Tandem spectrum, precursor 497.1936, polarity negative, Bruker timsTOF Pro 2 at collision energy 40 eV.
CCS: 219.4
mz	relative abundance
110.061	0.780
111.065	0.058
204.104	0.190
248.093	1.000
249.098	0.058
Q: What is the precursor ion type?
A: [2M-H]-
Q: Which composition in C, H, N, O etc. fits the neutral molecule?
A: C13H15NO4
Q: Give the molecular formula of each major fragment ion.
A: 248.093 C13H14NO4-, 204.104 C12H14NO2-, 110.061 C6H8NO-
Q: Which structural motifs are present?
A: carboxylic acid, amide, furan
Q: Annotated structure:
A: Cc1oc(CNC(=O)C2CC=CC2)cc1C(=O)O
